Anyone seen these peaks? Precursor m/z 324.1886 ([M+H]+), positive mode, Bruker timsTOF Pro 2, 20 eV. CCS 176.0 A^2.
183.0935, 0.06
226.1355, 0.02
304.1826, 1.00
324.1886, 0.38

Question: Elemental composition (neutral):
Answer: C17H23F2N3O
Question: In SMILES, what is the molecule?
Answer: CC(C)Cn1cc(C(F)F)c(C(=O)N2CC3CC=CCC3C2)n1
